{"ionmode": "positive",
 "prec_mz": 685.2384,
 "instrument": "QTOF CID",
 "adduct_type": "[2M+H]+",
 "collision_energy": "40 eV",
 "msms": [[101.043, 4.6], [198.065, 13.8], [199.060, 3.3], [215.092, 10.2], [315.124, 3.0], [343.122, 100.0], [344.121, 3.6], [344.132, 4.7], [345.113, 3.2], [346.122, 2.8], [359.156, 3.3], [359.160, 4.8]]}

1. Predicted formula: C17H18N4O2S
2. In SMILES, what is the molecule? CCCCC(Sc1ccc2nnc(-c3ccccc3)n2n1)C(=O)O
